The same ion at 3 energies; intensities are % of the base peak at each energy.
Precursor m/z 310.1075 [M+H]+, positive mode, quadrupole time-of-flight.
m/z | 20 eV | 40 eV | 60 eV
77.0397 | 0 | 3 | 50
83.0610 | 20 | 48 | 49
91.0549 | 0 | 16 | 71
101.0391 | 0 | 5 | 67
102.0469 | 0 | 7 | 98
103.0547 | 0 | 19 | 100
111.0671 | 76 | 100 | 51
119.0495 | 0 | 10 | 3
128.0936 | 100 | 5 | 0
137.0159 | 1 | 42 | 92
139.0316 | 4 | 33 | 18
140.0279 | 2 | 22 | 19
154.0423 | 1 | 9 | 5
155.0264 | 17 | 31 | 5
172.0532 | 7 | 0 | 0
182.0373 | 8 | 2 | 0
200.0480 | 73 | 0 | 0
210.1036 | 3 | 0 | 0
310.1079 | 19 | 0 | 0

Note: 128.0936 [C4H10N5+] is the top peak at low CE, replaced by 103.0547 [C8H7+] once the energy is high.
1. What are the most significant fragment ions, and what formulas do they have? 200.0480 C9H11ClNO2+; 155.0264 C8H8ClO+; 139.0316 C8H8Cl+; 137.0159 C8H6Cl+; 128.0936 C4H10N5+; 119.0495 C8H7O+; 111.0671 C4H7N4+; 103.0547 C8H7+
2. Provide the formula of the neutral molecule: C13H16ClN5O2
3. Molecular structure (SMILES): CC(C)(NC(=O)C(O)Cc1ccccc1Cl)c1nnn[nH]1
